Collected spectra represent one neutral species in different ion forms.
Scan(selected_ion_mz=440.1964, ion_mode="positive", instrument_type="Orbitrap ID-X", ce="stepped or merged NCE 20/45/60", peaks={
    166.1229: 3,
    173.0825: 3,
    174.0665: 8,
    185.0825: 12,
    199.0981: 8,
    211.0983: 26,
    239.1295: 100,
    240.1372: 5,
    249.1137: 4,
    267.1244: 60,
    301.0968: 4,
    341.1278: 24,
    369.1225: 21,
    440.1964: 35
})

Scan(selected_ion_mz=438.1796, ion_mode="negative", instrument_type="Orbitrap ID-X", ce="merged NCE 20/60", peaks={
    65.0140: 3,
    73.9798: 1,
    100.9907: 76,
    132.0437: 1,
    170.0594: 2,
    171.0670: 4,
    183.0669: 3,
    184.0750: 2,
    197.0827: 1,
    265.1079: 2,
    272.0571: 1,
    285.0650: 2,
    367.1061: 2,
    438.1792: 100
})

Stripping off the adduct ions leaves 439.1891 from 440.1964 as [M+H]+; 439.1869 from 438.1796 as [M-H]-.
1. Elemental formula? C22H26ClN7O
2. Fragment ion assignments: from the [M+H]+ precursor, 369.1225 C18H18ClN6O+, 341.1278 C17H18ClN6+, 267.1244 C15H15N4O+, 239.1295 C14H15N4+, 211.0983 C12H11N4+
3. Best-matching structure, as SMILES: O=C(C1CCCN(c2ccc3[nH]c(C4(n5cc(Cl)cn5)CC4)nc3n2)C1)N1CCCC1
